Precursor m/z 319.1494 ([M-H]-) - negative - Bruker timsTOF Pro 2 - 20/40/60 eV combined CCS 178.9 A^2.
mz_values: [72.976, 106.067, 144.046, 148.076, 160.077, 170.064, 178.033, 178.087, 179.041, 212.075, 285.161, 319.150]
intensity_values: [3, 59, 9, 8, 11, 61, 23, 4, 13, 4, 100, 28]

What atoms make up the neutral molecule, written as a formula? C17H24N2O2S
Give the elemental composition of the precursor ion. C17H23N2O2S-
Structure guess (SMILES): Cc1ccc(NC(=O)CSCC(=O)NC2CCCC2C)cc1
Identified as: N-(2-methylcyclopentyl)-2-({[(4-methylphenyl)carbamoyl]methyl}sulfanyl)acetamide
